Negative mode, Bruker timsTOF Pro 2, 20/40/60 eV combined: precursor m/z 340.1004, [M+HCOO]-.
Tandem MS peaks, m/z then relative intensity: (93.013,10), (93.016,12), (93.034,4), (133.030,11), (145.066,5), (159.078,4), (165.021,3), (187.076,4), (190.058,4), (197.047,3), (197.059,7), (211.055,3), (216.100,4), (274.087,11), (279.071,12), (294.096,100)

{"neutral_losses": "CH2O2 (formic acid from the adduct) to 294.096", "formula": "C15H15F2NO3", "smiles": "CCc1oc2ccccc2c1C(=O)N1CC(O)(C(F)F)C1"}
